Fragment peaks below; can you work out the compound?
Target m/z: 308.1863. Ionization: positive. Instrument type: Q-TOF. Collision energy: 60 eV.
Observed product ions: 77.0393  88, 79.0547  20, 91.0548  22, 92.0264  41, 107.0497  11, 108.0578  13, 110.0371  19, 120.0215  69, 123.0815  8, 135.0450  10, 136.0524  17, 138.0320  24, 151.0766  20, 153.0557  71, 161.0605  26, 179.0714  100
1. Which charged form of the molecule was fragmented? [M+H]+
2. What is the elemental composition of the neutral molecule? C17H25NO4
3. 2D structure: COc1cc(CN2CCCCC(CO)C2)cc2c1OCCO2
